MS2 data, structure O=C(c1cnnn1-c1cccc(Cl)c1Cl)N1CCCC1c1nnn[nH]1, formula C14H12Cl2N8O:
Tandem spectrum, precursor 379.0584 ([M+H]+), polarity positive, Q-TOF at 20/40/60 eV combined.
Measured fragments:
[[379.0592,669], [309.0310,486], [211.9669,999], [183.9720,859], [70.0657,839]]
